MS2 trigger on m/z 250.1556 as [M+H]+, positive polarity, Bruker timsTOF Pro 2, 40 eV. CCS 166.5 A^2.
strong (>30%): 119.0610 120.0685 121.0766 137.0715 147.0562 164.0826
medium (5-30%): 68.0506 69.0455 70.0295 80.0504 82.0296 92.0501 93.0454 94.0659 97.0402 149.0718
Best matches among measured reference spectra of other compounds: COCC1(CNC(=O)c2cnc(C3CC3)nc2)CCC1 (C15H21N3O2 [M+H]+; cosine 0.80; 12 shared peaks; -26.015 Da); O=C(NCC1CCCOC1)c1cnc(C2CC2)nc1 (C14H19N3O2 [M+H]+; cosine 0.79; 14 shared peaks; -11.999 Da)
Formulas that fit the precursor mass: C13H19N3O2 (+2.4 ppm), C11H24NO3P (-4.2 ppm), C12H24ClNO2 (-4.9 ppm); 5 CHNOPSFCl formulas within 10 ppm
Molecular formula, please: C13H19N3O2
Interpreted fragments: 164.0826 C8H10N3O+, 149.0718 C8H9N2O+, 147.0562 C8H7N2O+, 121.0766 C7H9N2+, 120.0685 C7H8N2+, 119.0610 C7H7N2+, 93.0454 C5H5N2+, 82.0296 C4H4NO+
In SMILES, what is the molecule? N(C(=O)c1cnc(C2CC2)nc1)C(CC)COC
